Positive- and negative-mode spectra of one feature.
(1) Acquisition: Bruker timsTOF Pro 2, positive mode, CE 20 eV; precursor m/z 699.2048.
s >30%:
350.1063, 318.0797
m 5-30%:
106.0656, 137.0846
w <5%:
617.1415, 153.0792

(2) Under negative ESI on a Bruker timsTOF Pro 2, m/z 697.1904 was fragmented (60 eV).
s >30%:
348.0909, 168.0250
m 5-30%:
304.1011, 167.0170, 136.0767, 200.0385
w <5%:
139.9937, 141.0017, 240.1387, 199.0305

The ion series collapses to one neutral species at 349.0988 from 699.2048 as [2M+H]+, 349.0988 from 697.1904 as [2M-H]-.
1. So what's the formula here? C17H19NO5S
2. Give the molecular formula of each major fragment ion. from the [2M+H]+ precursor, 350.1063 C17H20NO5S+; 318.0797 C16H16NO4S+; 137.0846 C8H11NO+; 106.0656 C7H8N+
3. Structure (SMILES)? COCc1cccc(NS(=O)(=O)c2ccc(CCC(=O)O)cc2)c1
4. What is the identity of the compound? 3-(4-{[3-(methoxymethyl)phenyl]sulfamoyl}phenyl)propanoic acid
